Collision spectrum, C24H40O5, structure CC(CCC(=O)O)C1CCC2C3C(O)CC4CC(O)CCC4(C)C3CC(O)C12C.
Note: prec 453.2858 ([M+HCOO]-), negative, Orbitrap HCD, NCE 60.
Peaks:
strong (>30%): 407.2787 [C24H39O5-] 343.2625 [C23H35O2-]
medium (5-30%): 363.2887 [C23H39O3-] 325.2527 [C23H33O-] 289.2162 [C19H29O2-] 251.2010 [C16H27O2-] 95.0500 [C6H7O-] 69.0343 [C4H5O-]
weak (<5%): 389.2678 [C24H37O4-] 371.2568 [C24H35O3-] 353.2472 [C24H33O2-] 345.2787 [C23H37O2-] 341.2464 [C23H33O2-] 327.2682 [C23H35O-] 323.2362 [C23H31O-] 233.1906 [C16H25O-]
